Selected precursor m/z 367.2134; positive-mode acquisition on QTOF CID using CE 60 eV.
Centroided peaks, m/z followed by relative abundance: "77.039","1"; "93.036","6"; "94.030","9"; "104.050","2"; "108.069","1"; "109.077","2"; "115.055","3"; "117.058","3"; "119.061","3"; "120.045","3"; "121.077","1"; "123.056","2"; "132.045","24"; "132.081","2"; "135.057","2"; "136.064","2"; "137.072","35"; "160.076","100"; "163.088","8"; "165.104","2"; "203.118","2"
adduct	[M+H]+
formula	C21H26N4O2
smiles	CCOc1cccc(N2CCN(CCCc3nc4ccccc4o3)CC2)n1
